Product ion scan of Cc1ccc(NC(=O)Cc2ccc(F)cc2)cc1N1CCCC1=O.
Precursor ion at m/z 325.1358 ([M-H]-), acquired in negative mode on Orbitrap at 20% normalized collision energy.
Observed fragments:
109.045=22
215.082=3
325.136=100
